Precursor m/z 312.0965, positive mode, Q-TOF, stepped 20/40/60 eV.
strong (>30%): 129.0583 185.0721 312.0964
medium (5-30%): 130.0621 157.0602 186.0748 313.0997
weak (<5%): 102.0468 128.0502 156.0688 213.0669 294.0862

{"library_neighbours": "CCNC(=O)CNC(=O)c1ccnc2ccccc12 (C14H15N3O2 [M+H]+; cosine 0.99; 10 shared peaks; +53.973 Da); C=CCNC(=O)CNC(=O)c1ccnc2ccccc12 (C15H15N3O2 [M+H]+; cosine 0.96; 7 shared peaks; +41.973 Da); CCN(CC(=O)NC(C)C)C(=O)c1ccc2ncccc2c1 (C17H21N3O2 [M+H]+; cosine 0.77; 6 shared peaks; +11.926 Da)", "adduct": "[M+H]+", "neutral_mass": "311.0882", "formula": "C14H12F3N3O2", "fragments": "213.0669 C12H9N2O2+, 157.0602 C4H8F3N2O+", "smiles": "O=C(CNC(=O)c1ccnc2ccccc12)NCC(F)(F)F"}
